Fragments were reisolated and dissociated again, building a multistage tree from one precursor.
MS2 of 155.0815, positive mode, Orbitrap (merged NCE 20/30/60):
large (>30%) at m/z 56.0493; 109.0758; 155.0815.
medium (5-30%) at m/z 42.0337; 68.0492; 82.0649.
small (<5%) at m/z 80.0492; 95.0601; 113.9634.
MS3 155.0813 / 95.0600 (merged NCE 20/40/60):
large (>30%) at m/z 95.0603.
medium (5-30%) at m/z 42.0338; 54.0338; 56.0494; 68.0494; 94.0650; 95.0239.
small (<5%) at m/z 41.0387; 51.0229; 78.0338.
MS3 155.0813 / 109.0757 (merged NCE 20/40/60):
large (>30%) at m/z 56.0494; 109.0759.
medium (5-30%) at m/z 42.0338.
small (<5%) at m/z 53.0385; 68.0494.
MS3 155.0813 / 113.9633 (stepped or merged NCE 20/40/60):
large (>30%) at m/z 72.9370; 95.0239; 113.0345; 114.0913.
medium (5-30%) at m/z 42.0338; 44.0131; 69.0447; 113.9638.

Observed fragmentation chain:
C7H11N2O2+, minus C2H4O2 gives C5H7N2+
C7H11N2O2+, minus CH2O2 gives C6H9N2+
{"adduct": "[M+H]+", "formula": "C7H10N2O2", "smiles": "c1(CC(=O)O)cnn(C)c1C"}
